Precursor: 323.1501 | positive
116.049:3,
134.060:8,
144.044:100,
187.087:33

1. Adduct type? [M+H]+
2. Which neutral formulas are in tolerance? C18H18N4O2 (-0.5 ppm), C13H19ClN8 (+2.2 ppm), C11H18N10S (-2.6 ppm), C7H21ClF2N8O2 (-4.9 ppm); 21 CHNOPSFCl formulas within 5 ppm
3. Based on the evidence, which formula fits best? C18H18N4O2
4. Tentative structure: O=C(NCCn1cnc(C2CC2)cc1=O)c1ccc2cc[nH]c2c1
5. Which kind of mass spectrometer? Orbitrap ID-X
6. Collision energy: NCE 60
